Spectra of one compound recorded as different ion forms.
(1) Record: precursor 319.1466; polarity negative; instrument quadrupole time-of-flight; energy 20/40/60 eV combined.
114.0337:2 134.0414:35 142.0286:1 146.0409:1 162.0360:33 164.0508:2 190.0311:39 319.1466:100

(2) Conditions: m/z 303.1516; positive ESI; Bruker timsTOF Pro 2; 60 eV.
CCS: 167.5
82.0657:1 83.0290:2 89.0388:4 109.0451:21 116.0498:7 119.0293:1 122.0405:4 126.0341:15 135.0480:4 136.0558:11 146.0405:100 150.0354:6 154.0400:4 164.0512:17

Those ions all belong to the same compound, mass 320.1539 from 319.1466 as [M-H]-, 320.1549 from 303.1516 as [M+H-H2O]+.
Q: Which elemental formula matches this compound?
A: C17H21FN2O3
Q: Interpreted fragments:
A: from the [M-H]- precursor, 190.0311 C10H5FNO2-; 162.0360 C9H5FNO-; 134.0414 C8H5FN-
Q: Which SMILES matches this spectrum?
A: CC(C)(O)CN(C(=O)CC1C(=O)Nc2c(F)cccc21)C1CC1
